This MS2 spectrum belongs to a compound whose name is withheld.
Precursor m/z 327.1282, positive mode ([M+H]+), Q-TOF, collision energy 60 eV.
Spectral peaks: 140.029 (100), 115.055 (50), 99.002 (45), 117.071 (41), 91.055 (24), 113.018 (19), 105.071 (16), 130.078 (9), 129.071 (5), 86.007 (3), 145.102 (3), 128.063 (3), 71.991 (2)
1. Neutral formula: C17H18N4OS
2. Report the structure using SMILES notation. Cc1ccccc1C1(NC(=O)Nc2snc(C)c2C#N)CCC1
